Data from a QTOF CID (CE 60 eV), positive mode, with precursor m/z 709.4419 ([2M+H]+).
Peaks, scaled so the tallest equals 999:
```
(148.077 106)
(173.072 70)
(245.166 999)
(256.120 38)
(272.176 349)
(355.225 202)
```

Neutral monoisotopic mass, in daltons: 354.2168. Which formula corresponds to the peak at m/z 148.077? C9H10NO+. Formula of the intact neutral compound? C19H26N6O. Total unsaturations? 10. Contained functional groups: amide; aniline nitrogen; benzene ring; piperidine. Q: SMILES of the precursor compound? Cc1cc(C(=O)N2CCCC(C)C2)ccc1NCc1nnnn1C1CC1.
